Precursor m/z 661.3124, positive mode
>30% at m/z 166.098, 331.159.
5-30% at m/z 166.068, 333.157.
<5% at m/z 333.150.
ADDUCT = [2M+H]+
FORMULA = C17H22N4OS
PRECURSOR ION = C34H45N8O2S2+
FRAGMENTS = 331.159 C17H23N4OS+, 166.098 C8H12N3O+, 166.068 C9H12NS+
RDBE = 9
GROUPS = amide; imidazole; thiazole
SMILES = Cc1csc(C2(NC(=O)C3CCc4[nH]cnc4C3)CCCC2)n1
NAME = N-[1-(4-methyl-1,3-thiazol-2-yl)cyclopentyl]-4,5,6,7-tetrahydro-1H-1,3-benzodiazole-5-carboxamide
INSTRUMENT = Bruker timsTOF Pro 2
COLLISION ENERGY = 40 eV
CCS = 246.4
